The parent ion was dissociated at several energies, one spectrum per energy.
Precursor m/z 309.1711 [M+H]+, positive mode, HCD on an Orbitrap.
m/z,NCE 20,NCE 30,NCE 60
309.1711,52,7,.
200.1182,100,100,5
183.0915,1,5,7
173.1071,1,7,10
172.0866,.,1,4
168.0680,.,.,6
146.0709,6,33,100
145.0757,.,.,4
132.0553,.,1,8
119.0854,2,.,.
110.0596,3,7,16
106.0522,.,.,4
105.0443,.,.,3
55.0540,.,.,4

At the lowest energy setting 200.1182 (C12H14N3+) is the base peak; at the highest, 146.0709 (C8H8N3+) is.
{"fragments": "200.1182 C12H14N3+, 146.0709 C8H8N3+, 110.0596 C6H8NO+", "formula": "C18H20N4O", "smiles": "C(Oc1ccnc(C)c1)C1CCCN(c2cccnc2C#N)C1"}
